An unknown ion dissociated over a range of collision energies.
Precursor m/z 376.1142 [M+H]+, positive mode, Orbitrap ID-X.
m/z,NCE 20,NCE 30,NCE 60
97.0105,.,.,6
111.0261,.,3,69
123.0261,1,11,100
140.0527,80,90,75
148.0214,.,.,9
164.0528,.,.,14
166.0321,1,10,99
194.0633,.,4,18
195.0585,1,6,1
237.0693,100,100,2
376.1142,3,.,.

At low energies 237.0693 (C11H13N2O2S+) dominates the spectrum; 123.0261 (C7H7S+) does so at high energies.
Question: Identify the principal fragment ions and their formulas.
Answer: 237.0693 C11H13N2O2S+; 194.0633 C10H12NOS+; 166.0321 C8H8NOS+; 164.0528 C9H10NS+; 140.0527 C7H10NS+; 123.0261 C7H7S+; 111.0261 C6H7S+
Question: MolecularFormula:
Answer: C18H21N3O2S2
Question: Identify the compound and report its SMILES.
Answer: O=C(CCNC(=O)N1CCc2sccc2C1)N1CCc2sccc2C1
